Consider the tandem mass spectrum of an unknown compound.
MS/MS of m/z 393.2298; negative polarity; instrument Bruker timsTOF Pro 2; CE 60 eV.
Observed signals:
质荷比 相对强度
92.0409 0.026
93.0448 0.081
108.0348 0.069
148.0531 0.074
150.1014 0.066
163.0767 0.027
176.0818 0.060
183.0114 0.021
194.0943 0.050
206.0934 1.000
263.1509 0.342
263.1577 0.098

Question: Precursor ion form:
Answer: [M-H]-
Question: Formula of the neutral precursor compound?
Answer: C23H30N4O2
Question: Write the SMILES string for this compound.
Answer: O=C(c1c[nH]nc1C1CCCN(C2CCCc3ccccc32)C1)N1CCOCC1
